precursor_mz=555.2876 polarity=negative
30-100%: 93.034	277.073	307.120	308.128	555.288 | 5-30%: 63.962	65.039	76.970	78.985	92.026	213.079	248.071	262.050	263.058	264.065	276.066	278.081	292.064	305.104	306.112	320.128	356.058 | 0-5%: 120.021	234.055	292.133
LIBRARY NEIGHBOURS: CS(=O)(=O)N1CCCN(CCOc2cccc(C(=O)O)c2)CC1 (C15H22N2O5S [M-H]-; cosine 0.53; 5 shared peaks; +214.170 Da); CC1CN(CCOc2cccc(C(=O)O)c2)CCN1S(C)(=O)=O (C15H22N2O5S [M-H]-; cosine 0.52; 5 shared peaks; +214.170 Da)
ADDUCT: [M-H]-
FORMULA: C31H44N2O5S
CLASS: Organic oxygen compounds > Organooxygen compounds > Carbonyl compounds
NAME: Dronedarone
SMILES: CCCCc1oc2ccc(NS(C)(=O)=O)cc2c1C(=O)c1ccc(OCCCN(CCCC)CCCC)cc1
INSTRUMENT: Orbitrap ID-X, MSn scans merged into one pseudo-MS2
COLLISION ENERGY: NCE 20/40/60 merged
